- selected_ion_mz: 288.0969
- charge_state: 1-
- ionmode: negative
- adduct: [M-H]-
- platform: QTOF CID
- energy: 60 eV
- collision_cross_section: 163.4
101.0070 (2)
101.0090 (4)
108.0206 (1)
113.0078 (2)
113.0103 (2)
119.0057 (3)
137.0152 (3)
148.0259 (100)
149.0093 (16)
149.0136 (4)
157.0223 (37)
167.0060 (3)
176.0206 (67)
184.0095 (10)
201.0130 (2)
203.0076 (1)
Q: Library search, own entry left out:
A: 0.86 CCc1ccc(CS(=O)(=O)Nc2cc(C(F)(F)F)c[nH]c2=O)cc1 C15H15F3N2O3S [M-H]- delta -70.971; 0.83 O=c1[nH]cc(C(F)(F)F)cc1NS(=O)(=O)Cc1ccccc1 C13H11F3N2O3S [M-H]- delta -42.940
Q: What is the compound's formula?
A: C12H14F3N3O2
Q: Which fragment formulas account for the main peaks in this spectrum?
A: 176.0206 C6H3F3N2O-, 157.0223 C6H3F2N2O-, 148.0259 C5H3F3N2-
Q: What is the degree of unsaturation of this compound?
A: 6
Q: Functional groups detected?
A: amide, primary amine, pyridine, trifluoromethyl
Q: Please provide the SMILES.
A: NC1(C(=O)Nc2cc(C(F)(F)F)c[nH]c2=O)CCCC1
